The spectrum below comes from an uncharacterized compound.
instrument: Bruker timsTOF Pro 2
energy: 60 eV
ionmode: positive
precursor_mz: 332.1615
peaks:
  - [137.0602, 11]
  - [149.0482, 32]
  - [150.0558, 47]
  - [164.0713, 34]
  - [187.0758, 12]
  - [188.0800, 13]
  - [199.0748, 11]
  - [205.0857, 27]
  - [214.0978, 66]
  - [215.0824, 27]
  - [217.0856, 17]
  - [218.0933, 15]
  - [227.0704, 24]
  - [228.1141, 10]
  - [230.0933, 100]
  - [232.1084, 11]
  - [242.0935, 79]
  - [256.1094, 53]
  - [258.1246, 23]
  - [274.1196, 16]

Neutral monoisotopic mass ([M+H]+): 332.1615 - 1.0073 = 331.1542 Da
Q: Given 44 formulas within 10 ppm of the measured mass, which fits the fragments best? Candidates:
C10H21N9O2S +1.0 ppm, 86%
C17H21N3O4 +3.1 ppm, 100%
C11H22N7O3P +6.2 ppm, 98%
C10H18FN9O3 +7.7 ppm, 100%
Rather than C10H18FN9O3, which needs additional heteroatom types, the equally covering C17H21N3O4 is selected (+3.1 ppm, RDBE 9).
Candidate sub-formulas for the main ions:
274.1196 C14H16N3O3+, loss of C3H6O
258.1246 C14H16N3O2+, loss of C3H6O2 (methyl acetate or propionic acid)
256.1094 C14H14N3O2+, loss of C3H8O2
242.0935 C13H12N3O2+, loss of C4H10O2
230.0933 C12H12N3O2+, loss of C5H10O2
215.0824 C12H11N2O2+, loss of C5H11NO2
214.0978 C12H12N3O+, loss of C5H10O3
Identified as COc1ccc(-c2nnc3n2CCC(C(=O)OC)CC3)c(OC)c1 (molecular formula C17H21N3O4).
